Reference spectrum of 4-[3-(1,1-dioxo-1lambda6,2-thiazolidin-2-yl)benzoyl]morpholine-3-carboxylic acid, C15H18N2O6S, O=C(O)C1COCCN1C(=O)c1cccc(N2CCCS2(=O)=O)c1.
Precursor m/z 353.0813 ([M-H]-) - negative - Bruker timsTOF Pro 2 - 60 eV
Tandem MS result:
                 Peak m/z    relative abundance [%]                       ion
=============================================================================
                 240.0363                         6
                 173.0730                        14                 C10H9N2O-
                 148.0415                        27                  C8H6NO2-
                 132.0821                         8                   C9H10N-
                 104.0502                        82                    C7H6N-
                  90.9854                        36                  C2H3O2S-
                  90.0345                        63                    C6H4N-
                  63.9619                       100                      O2S-
Ion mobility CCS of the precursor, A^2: 175.8
